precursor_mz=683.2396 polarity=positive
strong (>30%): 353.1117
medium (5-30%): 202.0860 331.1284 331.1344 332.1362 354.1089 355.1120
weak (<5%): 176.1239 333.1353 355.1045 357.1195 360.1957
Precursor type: [2M+Na]+. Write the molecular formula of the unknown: C17H19ClN4O. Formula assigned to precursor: C34H38Cl2N8NaO2+. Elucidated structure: CN1CCN(c2ccc(NC(=O)c3ccccc3Cl)nc2)CC1. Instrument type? Bruker timsTOF Pro 2. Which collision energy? stepped 20/40/60 eV. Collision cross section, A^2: 267.0.
